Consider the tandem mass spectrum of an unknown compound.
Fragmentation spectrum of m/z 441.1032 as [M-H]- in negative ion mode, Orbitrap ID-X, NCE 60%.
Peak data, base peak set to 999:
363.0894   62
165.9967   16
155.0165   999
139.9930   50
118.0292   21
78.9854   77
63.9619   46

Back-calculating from [M-H]-, 441.1032 + 1.0073 yields a neutral mass of 442.1105 Da.
Accurate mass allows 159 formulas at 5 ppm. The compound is C21H19FN4O4S (-1.4 ppm, 14 rings plus double bonds).
The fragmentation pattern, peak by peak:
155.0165 C7H7O2S-, loss of C14H11FN4O2
78.9854 CH3O2S-, loss of C20H15FN4O2
63.9619 O2S-, loss of C21H18FN4O2
Suggested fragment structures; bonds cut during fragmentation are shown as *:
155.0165 *c1ccc(S(C)(=O)=O)cc1
78.9854 *S(C)(=O)=O
All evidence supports C21H19FN4O4S with the connectivity CC1(c2ccc(S(C)(=O)=O)cc2)NC(=O)N(Cc2ccn(-c3ccccc3F)n2)C1=O.
